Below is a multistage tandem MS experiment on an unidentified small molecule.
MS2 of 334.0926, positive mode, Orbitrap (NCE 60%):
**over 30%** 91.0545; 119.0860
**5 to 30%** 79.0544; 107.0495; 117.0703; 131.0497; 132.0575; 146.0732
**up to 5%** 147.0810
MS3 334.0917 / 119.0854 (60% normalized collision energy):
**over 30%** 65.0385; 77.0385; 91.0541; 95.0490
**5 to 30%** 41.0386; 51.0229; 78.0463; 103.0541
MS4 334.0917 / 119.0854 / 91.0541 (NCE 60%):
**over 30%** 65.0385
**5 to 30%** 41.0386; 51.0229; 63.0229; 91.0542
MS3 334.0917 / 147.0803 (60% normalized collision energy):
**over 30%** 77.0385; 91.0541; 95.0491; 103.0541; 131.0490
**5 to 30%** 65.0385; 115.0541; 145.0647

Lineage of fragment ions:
C14H18F2NO4S+, minus C5H7F2NO4S gives C9H11+, minus C2H4 gives C7H7+
C14H18F2NO4S+, minus C4H7F2NO3S gives C10H11O+
Precursor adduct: [M+H]+. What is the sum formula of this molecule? C14H17F2NO4S. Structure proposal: CC1(C)Cc2cccc(S(=O)(=O)N3CC(OC(F)F)C3)c2O1. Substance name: 3-(difluoromethoxy)-1-[(2,2-dimethyl-2,3-dihydro-1-benzofuran-7-yl)sulfonyl]azetidine.
